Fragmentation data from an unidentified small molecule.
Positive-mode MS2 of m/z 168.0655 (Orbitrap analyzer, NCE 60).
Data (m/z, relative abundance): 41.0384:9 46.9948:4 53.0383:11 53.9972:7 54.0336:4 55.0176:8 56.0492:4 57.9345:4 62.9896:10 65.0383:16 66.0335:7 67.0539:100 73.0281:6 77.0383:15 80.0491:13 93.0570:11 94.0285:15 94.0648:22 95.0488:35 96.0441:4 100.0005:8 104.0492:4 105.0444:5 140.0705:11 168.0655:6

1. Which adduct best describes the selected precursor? [M+H]+
2. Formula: C8H9NO3
3. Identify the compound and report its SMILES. CCc1c[nH]c(=O)c(C(=O)O)c1
